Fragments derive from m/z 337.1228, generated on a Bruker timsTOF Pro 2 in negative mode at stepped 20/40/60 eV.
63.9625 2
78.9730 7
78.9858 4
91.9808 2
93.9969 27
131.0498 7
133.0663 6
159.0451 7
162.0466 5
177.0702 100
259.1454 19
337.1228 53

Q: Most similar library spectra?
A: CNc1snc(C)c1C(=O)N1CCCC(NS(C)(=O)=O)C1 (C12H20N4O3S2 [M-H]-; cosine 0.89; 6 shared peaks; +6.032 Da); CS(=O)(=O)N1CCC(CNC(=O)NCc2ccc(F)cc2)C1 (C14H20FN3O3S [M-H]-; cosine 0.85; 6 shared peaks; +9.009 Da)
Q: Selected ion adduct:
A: [M-H]-
Q: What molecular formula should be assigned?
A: C16H22N2O4S
Q: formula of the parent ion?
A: C16H21N2O4S-
Q: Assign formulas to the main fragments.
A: 259.1454 C15H19N2O2-; 177.0702 C6H13N2O2S-; 162.0466 C5H10N2O2S-; 159.0451 C10H7O2-; 133.0663 C9H9O-; 131.0498 C9H7O-; 93.9969 CH4NO2S-; 78.9730 HNO2S-
Q: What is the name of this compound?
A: N-[1-(3,4-dihydro-2H-1-benzopyran-3-carbonyl)piperidin-3-yl]methanesulfonamide
Q: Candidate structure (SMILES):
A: CS(=O)(=O)NC1CCCN(C(=O)C2COc3ccccc3C2)C1
